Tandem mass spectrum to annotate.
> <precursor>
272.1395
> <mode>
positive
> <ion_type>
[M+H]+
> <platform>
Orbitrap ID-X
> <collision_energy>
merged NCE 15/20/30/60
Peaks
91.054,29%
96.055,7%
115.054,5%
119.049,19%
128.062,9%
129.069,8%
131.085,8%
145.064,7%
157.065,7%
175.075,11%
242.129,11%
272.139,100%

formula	C15H17N3O2
smiles	Cn1cc(NC(=O)c2cccc(C3CCOC3)c2)cn1
name	N-(1-methyl-1H-pyrazol-4-yl)-3-(oxolan-3-yl)benzamide
